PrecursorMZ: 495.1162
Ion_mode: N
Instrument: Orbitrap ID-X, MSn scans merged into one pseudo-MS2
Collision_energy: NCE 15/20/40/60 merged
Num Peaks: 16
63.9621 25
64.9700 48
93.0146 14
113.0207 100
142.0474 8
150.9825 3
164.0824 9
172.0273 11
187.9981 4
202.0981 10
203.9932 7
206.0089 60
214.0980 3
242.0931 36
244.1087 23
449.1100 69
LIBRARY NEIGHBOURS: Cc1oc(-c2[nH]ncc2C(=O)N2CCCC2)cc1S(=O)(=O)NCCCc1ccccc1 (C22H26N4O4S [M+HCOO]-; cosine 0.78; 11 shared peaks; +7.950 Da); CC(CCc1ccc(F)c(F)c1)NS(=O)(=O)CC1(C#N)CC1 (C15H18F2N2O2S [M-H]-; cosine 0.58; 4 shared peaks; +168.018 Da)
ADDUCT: [M+HCOO]-
FORMULA: C20H20F2N4O4S
FRAGMENTS: 449.1100 C20H19F2N4O4S-; 242.0931 C13H12N3O2-; 206.0089 C7H6F2NO2S-; 113.0207 C6H3F2-; 64.9700 HO2S-
GROUPS: amide, sulfonamide, benzene ring, pyrrolidine, furan, pyrazole, aryl fluoride
SMILES: Cc1oc(-c2[nH]ncc2C(=O)N2CCCC2)cc1S(=O)(=O)NCc1cc(F)ccc1F
NAME: N-[(2,5-DIFLUOROPHENYL)METHYL]-2-METHYL-5-[4-(PYRROLIDINE-1-CARBONYL)-1H-PYRAZOL-5-YL]FURAN-3-SULFONAMIDE
